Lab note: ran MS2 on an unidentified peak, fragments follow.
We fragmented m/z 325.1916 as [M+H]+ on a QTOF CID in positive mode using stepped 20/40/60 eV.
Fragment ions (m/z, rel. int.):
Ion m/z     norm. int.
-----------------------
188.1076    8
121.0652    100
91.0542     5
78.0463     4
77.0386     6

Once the [M+H]+ adduct is accounted for, M = 325.1916 - 1.0073 = 324.1843 Da.
27 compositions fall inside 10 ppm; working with C20H24N2O2 (+1.7 ppm; RDBE 10).
Product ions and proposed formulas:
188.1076 C12H14NO+, loss of C8H11NO
121.0652 C8H9O+, loss of C12H16N2O; methoxybenzyl
91.0542 C7H7+, loss of C13H18N2O2; benzyl/tropylium
78.0463 C6H6+, loss of C14H19N2O2
77.0386 C6H5+, loss of C14H20N2O2; phenyl
Annotated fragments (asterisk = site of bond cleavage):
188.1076 *C(C)c1cccc(N2CCCC2=O)c1
121.0652 *Cc1ccc(OC)cc1
91.0542 *Cc1ccc(*)cc1
With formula C20H24N2O2, the structure that explains the spectrum is COc1ccc(CNC(C)c2cccc(N3CCCC3=O)c2)cc1.
